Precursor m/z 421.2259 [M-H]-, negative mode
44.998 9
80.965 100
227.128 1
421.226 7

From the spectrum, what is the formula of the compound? C20H38O7S
Identify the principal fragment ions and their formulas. 80.965 HO3S-, 44.998 CHO2-
Structural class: Fatty acid esters
Predicted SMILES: O=S(=O)(O)C(CC(=O)OCC(CC)CCCC)C(=O)OCC(CC)CCCC
What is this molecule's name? Docusate
Instrument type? Orbitrap ID-X
CE: 30% (normalized)
